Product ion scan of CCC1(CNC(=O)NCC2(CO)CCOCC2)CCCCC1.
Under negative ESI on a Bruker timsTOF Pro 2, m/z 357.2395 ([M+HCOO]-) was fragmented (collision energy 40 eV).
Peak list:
ions <- data.frame(mz = c(83.048, 96.081, 108.081, 112.076, 113.060, 114.091, 144.102, 170.082, 311.235),
  abundance = c(40, 232, 44, 166, 605, 1000, 794, 157, 357),
  annotation = c("C5H7O-", "C6H10N-", "C7H10N-", "C6H10NO-", "C6H9O2-", "C6H12NO-", "C7H14NO2-", "C8H12NO3-", "C17H31N2O3-"))
